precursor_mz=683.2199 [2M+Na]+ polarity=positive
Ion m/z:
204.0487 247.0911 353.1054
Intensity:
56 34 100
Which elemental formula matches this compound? C16H18N4O2S. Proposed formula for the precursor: C32H36N8NaO4S2+. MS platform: Bruker timsTOF Pro 2. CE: 20/40/60 eV combined. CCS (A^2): 233.6.
